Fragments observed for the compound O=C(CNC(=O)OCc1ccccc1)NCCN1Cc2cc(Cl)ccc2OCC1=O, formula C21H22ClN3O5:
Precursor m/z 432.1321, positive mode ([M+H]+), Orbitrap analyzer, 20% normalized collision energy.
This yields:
**LARGE (over 30%)** 91.0541 [C7H7+]	241.0739 [C11H14ClN2O2+]
**MEDIUM (5 to 30%)** 120.0808 [C8H10N+]	223.0634 [C11H12ClN2O+]	224.0475 [C11H11ClNO2+]	331.1209	388.1426 [C20H23ClN3O3+]
